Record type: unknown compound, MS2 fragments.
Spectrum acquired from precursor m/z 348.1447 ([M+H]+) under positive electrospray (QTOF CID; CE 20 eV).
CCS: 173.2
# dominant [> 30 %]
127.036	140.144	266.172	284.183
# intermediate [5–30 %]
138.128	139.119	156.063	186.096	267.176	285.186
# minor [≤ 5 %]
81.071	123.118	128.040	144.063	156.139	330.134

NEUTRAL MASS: 347.1367
PRECURSOR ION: C16H24F2NO3S+
FRAGMENTS: 140.144 C9H18N+; 138.128 C9H16N+; 127.036 C7H5F2+; 123.118 C9H15+; 81.071 C6H9+
FORMULA: C16H23F2NO3S
RDBE: 5
GROUPS: alcohol; sulfonamide; benzene ring; aryl fluoride
SMILES: O=S(=O)(Cc1c(F)cccc1F)NCC1(CCO)CCCCC1
